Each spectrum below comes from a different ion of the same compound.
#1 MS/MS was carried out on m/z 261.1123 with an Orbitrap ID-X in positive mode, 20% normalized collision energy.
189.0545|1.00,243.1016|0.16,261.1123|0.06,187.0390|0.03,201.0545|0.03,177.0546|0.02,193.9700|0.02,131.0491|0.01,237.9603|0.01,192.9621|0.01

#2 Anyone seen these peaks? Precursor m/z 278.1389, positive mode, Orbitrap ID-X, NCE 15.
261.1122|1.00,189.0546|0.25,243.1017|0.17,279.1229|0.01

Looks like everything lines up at 260.1050 from 261.1123 as [M+H]+; 260.1051 from 278.1389 as [M+NH4]+ neutral.
Question: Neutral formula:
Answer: C15H16O4
Question: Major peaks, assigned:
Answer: from the [M+NH4]+ precursor, 261.1122 C15H17O4+; 243.1017 C15H15O3+; 189.0546 C11H9O3+
Question: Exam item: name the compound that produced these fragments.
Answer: Isomeranzin
Question: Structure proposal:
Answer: C(C)(C)C(=O)Cc1c(OC)ccc2ccc(=O)oc12
Question: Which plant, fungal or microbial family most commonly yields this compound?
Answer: Rutaceae
